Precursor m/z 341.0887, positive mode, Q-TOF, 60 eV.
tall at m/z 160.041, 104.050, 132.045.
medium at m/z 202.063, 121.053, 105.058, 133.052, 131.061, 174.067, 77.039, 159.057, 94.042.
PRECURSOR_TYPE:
[M+H]+
From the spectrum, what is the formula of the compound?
C16H12N4O5
SMILES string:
O=C(COc1cccc([N+](=O)[O-])c1)Nc1cccc(-c2nnco2)c1
